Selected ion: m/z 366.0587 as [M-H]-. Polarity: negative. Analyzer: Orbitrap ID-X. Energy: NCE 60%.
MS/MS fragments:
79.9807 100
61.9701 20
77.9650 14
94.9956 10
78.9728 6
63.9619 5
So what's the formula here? C15H17N3O4S2. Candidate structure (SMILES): CCNC(=O)c1ccc(NC(=O)Cc2ccc(S(N)(=O)=O)s2)cc1.
